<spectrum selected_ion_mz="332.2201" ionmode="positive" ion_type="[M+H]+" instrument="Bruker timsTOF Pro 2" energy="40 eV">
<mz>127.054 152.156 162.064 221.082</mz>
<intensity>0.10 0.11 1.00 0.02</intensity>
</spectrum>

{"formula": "C16H25N7O", "smiles": "C(C)N1CCOC(CNc2nnc(C)c(C)n2)C1c1ccnn1C", "name": "N-{[(2S,3S)-4-ethyl-3-(1-methyl-1H-pyrazol-5-yl)morpholin-2-yl]methyl}-5,6-dimethyl-1,2,4-triazin-3-amine"}
